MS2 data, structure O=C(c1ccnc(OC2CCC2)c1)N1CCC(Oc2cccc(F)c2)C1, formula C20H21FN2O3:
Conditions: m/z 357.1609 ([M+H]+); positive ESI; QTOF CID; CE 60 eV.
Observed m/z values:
masses = { 66.0341, 67.0184, 70.0654, 94.0295, 95.0367, 113.0404, 122.0245, 124.0389, 133.0415, 151.0510, 163.0504, 191.0819 };
heights = { 22, 7, 7, 93, 73, 7, 76, 7, 8, 100, 21, 15 };
CCS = 185.2
